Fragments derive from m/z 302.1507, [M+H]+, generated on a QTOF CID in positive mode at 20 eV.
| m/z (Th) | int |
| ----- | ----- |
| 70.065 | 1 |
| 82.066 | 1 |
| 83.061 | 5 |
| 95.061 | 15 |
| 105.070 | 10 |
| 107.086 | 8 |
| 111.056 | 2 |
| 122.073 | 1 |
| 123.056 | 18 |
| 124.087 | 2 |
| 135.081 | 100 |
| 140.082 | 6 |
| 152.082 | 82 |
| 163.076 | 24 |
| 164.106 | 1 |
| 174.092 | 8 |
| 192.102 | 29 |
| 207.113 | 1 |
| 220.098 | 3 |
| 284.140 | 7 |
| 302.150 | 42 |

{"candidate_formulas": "C16H19N3O3 (+2.6 ppm), C11H20ClN7O (+5.4 ppm), C9H24FN5OS2 (+9.3 ppm), C11H17F2N7O (-9.4 ppm); 30 CHNOPSFCl formulas within 10 ppm", "formula": "C16H19N3O3", "fragments": "192.102 C11H14NO2+; 163.076 C10H11O2+; 152.082 C7H10N3O+; 135.081 C9H11O+; 123.056 C6H7N2O+", "groups": "amide; benzene ring", "smiles": "Cc1ccc(OCC(=O)NCc2nc(C3CC3)no2)cc1C"}
